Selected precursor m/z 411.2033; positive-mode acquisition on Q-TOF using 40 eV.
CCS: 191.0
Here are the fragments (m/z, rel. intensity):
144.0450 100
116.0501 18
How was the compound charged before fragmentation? [M+H]+. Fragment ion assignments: 144.0450 C9H6NO+, 116.0501 C8H6N+. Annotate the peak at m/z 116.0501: C8H6N+. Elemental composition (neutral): C22H26N4O4. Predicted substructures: amide, methoxy, benzene ring, indole, piperidine. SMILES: COC1(c2nc(C3CCOCC3)no2)CCN(C(=O)c2cccc3cc[nH]c23)CC1. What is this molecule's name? 7-{4-methoxy-4-[3-(oxan-4-yl)-1,2,4-oxadiazol-5-yl]piperidine-1-carbonyl}-1H-indole.
